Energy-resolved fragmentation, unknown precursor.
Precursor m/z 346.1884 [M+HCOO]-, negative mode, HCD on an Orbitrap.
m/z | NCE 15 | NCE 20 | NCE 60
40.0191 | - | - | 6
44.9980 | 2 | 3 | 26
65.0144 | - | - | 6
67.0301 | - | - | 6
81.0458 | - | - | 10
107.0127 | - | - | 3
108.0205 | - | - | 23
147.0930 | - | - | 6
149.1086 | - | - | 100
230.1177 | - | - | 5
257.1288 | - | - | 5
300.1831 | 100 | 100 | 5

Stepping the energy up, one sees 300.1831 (C16H22N5O-) lose its lead to 149.1086 (C9H13N2-).
Q: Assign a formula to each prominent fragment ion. 300.1831 C16H22N5O-; 149.1086 C9H13N2-; 108.0205 C4H2N3O-; 81.0458 C4H5N2-
Proposed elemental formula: C16H23N5O
Structure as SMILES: n1[nH]c(C2CCCCC2)cc1C(=O)Nc1cnn(C(C)C)c1
